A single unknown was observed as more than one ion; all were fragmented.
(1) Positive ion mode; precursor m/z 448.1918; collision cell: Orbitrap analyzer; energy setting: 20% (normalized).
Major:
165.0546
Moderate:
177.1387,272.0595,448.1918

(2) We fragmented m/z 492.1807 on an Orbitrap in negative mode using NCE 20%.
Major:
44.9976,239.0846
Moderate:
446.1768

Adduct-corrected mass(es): 447.1845 from 448.1918 as [M+H]+, 447.1825 from 492.1807 as [M+HCOO]-.
FORMULA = C22H29N3O5S
FRAGMENTS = from the [M+HCOO]- precursor, 446.1768 C22H28N3O5S-
SMILES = COc1cccc(OC)c1C(=O)NCCS(=O)(=O)N1CCN(Cc2ccccc2)CC1
